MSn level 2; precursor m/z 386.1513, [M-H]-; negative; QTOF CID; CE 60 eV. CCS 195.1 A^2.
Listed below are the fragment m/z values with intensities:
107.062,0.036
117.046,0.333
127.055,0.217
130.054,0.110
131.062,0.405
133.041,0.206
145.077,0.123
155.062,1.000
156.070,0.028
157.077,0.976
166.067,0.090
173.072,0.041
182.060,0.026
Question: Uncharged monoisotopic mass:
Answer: 387.1583
Question: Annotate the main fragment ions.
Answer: 157.077 C10H9N2-, 155.062 C10H7N2-, 145.077 C9H9N2-, 133.041 C7H5N2O-, 131.062 C8H7N2-, 130.054 C8H6N2-, 127.055 C10H7-, 117.046 C7H5N2-
Question: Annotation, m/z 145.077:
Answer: C9H9N2-
Question: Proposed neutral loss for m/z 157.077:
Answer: C13H11NO3
Question: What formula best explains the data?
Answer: C23H21N3O3
Question: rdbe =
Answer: 15
Question: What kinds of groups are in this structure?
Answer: amide, lactam, benzene ring
Question: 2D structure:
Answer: O=C(CNC(=O)c1ccc2ccccc2c1)Nc1ccccc1N1CCCC1=O
